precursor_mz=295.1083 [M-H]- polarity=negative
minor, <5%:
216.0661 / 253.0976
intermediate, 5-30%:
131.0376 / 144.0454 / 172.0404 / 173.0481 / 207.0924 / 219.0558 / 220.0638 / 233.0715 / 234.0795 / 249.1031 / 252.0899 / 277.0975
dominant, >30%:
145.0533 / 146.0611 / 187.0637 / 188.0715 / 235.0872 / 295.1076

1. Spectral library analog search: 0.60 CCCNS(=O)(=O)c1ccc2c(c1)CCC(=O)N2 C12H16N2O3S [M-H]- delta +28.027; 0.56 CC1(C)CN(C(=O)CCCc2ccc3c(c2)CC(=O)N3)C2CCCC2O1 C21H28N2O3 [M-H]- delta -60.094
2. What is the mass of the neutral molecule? 296.1161
3. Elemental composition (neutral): C17H16N2O3
4. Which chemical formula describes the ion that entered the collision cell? C17H15N2O3-
5. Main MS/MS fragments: 235.0872 C15H11N2O-, 234.0795 C15H10N2O-, 188.0715 C11H10NO2-, 187.0637 C11H9NO2-, 172.0404 C10H6NO2-, 146.0611 C9H8NO-, 145.0533 C9H7NO-, 144.0454 C9H6NO-
6. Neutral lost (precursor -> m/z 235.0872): C2H4O2
7. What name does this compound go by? OXFBD04
8. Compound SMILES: Cc1noc(C)c1-c1cc(O)cc(C(O)c2cccnc2)c1
9. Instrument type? Orbitrap ID-X, MSn scans merged into one pseudo-MS2
10. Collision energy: stepped or merged NCE 20/30/40/60
